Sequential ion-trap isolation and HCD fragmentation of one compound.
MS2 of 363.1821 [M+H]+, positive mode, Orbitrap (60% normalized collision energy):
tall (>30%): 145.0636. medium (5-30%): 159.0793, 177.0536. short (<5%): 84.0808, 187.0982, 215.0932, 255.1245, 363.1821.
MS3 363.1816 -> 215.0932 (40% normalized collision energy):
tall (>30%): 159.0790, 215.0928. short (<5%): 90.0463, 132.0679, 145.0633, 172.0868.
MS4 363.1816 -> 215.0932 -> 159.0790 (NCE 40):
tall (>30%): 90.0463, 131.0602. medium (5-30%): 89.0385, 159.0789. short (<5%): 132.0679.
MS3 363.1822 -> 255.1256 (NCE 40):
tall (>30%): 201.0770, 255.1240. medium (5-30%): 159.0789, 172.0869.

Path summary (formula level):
C21H23N4O2+ -(C10H12O)-> C11H11N4O+
{"formula": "C21H22N4O2", "smiles": "O=C(c1ccc(-n2cnnc2)cc1)N1CCC(C(O)c2ccccc2)CC1"}
